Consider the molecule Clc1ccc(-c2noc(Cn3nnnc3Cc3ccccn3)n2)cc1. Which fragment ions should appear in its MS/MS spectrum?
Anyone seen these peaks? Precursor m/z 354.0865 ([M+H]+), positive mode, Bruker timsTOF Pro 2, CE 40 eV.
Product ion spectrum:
30-100% | 92.0499 119.0607 262.1091
5-30% | 79.0422 104.0499 105.0575 111.0000 118.0529 137.0030 146.0720 151.0062 177.0219 179.0009 220.0873 256.0638
0-5% | 229.0533
CCS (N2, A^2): 188.7
